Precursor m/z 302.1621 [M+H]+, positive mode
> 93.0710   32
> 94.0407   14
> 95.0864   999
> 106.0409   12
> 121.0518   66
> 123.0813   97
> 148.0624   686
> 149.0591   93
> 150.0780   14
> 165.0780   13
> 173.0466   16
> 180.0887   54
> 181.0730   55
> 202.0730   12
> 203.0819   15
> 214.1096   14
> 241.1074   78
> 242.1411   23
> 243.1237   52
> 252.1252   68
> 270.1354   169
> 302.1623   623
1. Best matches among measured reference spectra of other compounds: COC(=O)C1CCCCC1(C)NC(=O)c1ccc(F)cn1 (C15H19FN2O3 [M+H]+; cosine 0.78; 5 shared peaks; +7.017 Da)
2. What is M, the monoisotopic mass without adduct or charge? 301.1539
3. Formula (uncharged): C15H19N5O2
4. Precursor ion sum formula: C15H20N5O2+
5. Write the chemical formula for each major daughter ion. 270.1354 C14H16N5O+; 148.0624 C6H6N5+; 95.0864 C7H11+
6. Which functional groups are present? methoxy, pyrimidine
7. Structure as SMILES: COCc1ncc(-c2noc(C3CC4CCC3C4)n2)c(N)n1
8. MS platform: Bruker timsTOF Pro 2
9. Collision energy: 40 eV
10. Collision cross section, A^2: 174.7
